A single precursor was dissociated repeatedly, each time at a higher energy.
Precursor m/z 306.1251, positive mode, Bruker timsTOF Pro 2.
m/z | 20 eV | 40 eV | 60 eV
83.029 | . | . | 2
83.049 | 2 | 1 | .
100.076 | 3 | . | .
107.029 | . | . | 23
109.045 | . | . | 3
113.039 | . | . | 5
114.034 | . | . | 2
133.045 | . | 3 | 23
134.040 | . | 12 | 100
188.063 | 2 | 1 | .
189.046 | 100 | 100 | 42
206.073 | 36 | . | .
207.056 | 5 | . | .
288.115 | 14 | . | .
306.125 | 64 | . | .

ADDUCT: [M+H]+
FRAGMENTS: 288.115 C15H15FN3O2+; 206.073 C10H9FN3O+; 189.046 C10H6FN2O+
FORMULA: C15H16FN3O3
SMILES: O=C(NC1CC(O)C(O)C1)c1cc(-c2ccccc2F)n[nH]1
